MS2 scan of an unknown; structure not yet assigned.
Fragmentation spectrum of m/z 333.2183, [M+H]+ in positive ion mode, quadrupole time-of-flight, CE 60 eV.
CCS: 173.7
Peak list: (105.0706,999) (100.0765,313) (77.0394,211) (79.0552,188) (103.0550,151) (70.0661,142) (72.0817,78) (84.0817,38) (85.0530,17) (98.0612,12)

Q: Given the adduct [M+H]+, what is the neutral mass? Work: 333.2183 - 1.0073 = 332.2110 Da.
Formula: C19H28N2O3, +3.1 ppm, RDBE 7 (one of 19 candidates at 10 ppm).
Fragment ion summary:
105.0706 C8H9+, loss of C11H20N2O3
103.0550 C8H7+, loss of C11H22N2O3
100.0765 C5H10NO+, loss of C14H19NO2; methylene-morpholinium
79.0552 C6H7+, loss of C13H22N2O3
77.0394 C6H5+, loss of C13H24N2O3; phenyl
Substructure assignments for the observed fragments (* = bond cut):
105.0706 *Cc1ccccc1C
103.0550 *Cc1ccccc1C
100.0765 *C1CN(C)CCO1
79.0552 *c1ccccc1*
In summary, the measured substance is Cc1ccccc1COC1CCN(C(=O)C2CN(C)CCO2)CC1, of composition C19H28N2O3.
